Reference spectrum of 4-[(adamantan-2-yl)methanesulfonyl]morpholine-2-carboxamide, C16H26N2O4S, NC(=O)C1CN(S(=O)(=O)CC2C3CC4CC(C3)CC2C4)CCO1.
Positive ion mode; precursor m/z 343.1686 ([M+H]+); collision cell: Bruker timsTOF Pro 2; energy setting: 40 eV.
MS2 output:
67.0542  34.7%
77.0151  100.0%
81.0693  2.7%
83.0848  2.5%
85.0529  16.4%
85.1020  35.9%
86.0615  3.1%
93.0740  4.2%
107.0874  58.4%
108.0480  6.0%
123.1139  4.3%
144.0534  7.7%
149.1355  13.1%
154.0689  38.2%
162.0658  78.5%
